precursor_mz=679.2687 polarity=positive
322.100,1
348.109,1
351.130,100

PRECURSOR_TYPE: [2M+Na]+. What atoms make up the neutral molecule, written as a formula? C16H19F3N2O2. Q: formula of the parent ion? C32H38F6N4NaO4+. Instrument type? Bruker timsTOF Pro 2. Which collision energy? stepped 20/40/60 eV. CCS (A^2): 243.7.
